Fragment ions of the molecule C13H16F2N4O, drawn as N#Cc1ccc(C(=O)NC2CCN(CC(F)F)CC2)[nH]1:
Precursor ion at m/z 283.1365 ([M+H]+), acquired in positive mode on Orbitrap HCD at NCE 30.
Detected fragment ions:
Major, above 30% of base peak | 148.0930 165.1197
Moderate, 5-30% | 283.1365 202.0974 94.0462
Minor, below 5% | 120.0618 55.0542 56.0494
